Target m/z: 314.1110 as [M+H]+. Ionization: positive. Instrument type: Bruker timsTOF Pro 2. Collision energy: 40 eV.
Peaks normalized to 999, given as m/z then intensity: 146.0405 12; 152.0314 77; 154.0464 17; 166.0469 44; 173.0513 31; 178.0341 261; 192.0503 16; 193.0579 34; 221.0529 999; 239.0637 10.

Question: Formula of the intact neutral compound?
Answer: C17H13F2N3O
Question: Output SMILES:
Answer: C#CCN(CC#C)C(=O)c1cc(C)n(-c2ccc(F)cc2F)n1
